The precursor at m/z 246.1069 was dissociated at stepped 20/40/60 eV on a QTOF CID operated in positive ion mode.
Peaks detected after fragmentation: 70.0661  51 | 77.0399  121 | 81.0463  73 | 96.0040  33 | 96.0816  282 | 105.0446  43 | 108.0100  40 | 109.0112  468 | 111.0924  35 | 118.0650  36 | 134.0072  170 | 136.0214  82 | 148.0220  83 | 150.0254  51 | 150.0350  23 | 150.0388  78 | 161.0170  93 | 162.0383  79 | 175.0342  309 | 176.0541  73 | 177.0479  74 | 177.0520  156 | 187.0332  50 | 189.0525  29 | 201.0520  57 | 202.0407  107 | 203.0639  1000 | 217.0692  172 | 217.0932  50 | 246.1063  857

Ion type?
[M+H-NH3]+
What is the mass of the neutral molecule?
262.1252
Parent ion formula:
C13H16N3S+
Formula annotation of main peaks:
217.0692 C11H11N3S+; 203.0639 C11H11N2S+; 175.0342 C9H7N2S+; 134.0072 C7H4NS+; 96.0816 C6H10N+
How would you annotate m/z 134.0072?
C7H4NS+
Determine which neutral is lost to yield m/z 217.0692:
C2H5
Do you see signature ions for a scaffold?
77.0399 = phenyl
Molecular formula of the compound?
C13H18N4S
Index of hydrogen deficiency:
7
Q: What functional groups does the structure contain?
primary amine, tertiary amine, aniline nitrogen, benzene ring, piperazine, thiazole
Proposed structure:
NCCN1CCN(c2nc3ccccc3s2)CC1
